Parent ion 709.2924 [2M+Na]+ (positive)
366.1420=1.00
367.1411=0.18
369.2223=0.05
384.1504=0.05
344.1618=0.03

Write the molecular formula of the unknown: C18H21N3O4
Assigned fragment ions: 366.1420 C18H21N3NaO4+
MS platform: Bruker timsTOF Pro 2
Collision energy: 20 eV
